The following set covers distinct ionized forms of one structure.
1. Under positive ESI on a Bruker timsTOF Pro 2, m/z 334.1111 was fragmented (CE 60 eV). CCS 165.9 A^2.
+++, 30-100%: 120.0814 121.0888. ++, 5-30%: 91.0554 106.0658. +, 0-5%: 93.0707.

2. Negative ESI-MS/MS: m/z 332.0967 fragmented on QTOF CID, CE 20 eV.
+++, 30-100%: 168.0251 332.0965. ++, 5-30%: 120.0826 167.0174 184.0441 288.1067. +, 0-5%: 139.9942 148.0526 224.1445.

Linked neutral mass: 333.1038 from 334.1111 as [M+H]+; 333.1040 from 332.0967 as [M-H]-
formula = C17H19NO4S
fragments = from the [M+H]+ precursor, 121.0888 C8H11N+, 120.0814 C8H10N+, 106.0658 C7H8N+, 91.0554 C7H7+
smiles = Cc1cccc(N(C)S(=O)(=O)c2ccc(CCC(=O)O)cc2)c1
